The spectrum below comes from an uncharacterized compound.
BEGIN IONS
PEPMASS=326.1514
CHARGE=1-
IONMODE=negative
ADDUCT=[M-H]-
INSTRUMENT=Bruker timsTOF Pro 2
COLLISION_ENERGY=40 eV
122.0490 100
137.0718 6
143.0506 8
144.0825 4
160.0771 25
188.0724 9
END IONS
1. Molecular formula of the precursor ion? C18H20N3O3-
2. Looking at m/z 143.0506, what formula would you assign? C10H7O-
3. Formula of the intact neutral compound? C18H21N3O3
4. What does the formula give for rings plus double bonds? 10
5. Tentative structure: c1cc(NC(=O)NC2c3ccccc3CCC2O)c(C)nc1OC
